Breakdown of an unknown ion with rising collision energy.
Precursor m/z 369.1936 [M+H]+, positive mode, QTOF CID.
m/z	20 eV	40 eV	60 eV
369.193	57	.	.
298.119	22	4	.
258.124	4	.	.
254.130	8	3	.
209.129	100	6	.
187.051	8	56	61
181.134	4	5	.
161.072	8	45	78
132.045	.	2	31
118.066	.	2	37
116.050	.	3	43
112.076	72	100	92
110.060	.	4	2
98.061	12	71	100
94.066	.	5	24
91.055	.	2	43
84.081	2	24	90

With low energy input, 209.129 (C11H17N2O2+) is the prominent product ion; with high energy input, 98.061 (C5H8NO+) is.
Assigned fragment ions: 298.119 C16H16N3O3+; 209.129 C11H17N2O2+; 187.051 C10H7N2O2+; 161.072 C9H9N2O+; 118.066 C8H8N+; 116.050 C8H6N+; 112.076 C6H10NO+; 98.061 C5H8NO+. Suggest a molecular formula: C20H24N4O3. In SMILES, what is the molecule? O=C(Nc1nc(-c2ccccc2)co1)C1CCN(C(=O)N2CCCC2)CC1.
